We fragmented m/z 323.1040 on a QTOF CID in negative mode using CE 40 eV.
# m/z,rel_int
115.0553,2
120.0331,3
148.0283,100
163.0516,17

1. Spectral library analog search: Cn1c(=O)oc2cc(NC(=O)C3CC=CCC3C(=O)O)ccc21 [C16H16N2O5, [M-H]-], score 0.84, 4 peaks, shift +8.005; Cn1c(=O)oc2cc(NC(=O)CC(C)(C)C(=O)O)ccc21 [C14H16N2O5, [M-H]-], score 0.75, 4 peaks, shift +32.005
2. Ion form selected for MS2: [M-H]-
3. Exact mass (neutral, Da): 324.1110
4. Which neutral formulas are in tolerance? C18H16N2O4 (+0.8 ppm), C13H17ClN6O2 (+3.5 ppm), C10H21ClN6O2S (-6.9 ppm); 63 CHNOPSFCl formulas within 10 ppm
5. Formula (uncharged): C18H16N2O4
6. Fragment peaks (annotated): 163.0516 C8H7N2O2-, 148.0283 C7H4N2O2-
7. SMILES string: Cn1c(=O)oc2cc(NC(=O)C3OCCc4ccccc43)ccc21
